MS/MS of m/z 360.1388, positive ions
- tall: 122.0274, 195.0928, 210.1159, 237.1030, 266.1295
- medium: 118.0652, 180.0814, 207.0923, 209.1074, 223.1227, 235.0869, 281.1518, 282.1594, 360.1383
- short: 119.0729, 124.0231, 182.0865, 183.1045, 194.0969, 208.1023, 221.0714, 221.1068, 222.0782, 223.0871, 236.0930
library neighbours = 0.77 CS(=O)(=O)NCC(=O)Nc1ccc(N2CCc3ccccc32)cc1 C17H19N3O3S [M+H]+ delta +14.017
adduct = [M+H]+
neutral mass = 359.1304
candidate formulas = C13H24F2NO6P (+1.7 ppm), C18H18F5NO (+1.9 ppm), C18H21N3O3S (+3.2 ppm), C11H24ClFN5O3P (+7.2 ppm), C18H24ClF2NS (+8.1 ppm); 77 CHNOPSFCl formulas within 10 ppm
formula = C18H21N3O3S
precursor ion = C18H22N3O3S+
fragments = 266.1295 C16H16N3O+; 237.1030 C15H13N2O+; 122.0274 C3H8NO2S+
groups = amide, aniline nitrogen, sulfonamide, benzene ring
smiles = CN(CC(=O)Nc1ccc(N2CCc3ccccc32)cc1)S(C)(=O)=O
instrument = Bruker timsTOF Pro 2
collision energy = 40 eV
ccs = 191.4
